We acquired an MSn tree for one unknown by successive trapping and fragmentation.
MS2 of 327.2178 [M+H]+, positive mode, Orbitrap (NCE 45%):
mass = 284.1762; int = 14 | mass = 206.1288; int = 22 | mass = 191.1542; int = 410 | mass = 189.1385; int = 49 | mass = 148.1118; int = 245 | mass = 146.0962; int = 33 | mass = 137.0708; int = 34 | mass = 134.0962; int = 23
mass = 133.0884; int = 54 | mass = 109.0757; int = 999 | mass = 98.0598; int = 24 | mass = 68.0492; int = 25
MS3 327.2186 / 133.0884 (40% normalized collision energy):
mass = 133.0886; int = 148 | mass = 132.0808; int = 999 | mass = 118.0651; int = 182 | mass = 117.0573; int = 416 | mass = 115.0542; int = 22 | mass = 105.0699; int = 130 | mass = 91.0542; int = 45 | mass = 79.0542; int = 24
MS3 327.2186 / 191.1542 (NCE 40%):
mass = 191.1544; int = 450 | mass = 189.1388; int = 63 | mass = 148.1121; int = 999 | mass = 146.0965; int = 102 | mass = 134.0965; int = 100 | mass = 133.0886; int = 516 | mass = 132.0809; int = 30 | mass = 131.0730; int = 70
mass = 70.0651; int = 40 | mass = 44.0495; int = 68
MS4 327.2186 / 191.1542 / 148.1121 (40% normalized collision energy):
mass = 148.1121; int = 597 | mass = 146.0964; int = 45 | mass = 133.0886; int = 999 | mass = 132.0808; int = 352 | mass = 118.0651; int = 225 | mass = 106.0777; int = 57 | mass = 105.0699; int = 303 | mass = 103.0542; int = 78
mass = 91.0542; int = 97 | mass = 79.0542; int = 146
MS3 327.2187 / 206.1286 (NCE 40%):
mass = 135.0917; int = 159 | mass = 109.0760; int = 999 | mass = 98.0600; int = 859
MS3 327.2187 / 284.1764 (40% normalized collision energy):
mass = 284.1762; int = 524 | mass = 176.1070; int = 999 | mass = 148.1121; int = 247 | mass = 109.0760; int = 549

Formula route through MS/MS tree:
C19H27N4O+, minus C10H16N3O gives C9H11N+
C19H27N4O+, minus C7H8N2O gives C12H19N2+, minus C2H5N gives C10H14N+
C19H27N4O+, minus C8H11N gives C11H16N3O+
C19H27N4O+, minus C2H5N gives C17H22N3O+
Write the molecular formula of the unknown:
C19H26N4O
Give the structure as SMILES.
C1CN(C(=O)Cc2c(C)n[nH]c2C)CCN1c1cccc(C)c1C
